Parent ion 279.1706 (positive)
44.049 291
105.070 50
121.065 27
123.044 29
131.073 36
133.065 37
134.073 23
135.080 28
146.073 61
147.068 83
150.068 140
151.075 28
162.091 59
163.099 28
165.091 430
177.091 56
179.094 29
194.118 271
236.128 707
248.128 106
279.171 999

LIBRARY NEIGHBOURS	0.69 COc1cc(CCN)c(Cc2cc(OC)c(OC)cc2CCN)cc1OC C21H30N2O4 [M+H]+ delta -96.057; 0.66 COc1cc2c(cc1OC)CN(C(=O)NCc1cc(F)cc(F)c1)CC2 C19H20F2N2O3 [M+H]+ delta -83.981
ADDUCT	[M+H]+
NEUTRAL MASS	278.1630
FORMULA	C15H22N2O3
SMILES	CNCCC(=O)N1CCc2cc(OC)c(OC)cc2C1
INSTRUMENT	Orbitrap ID-X
COLLISION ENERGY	NCE 15/20/30/60 merged
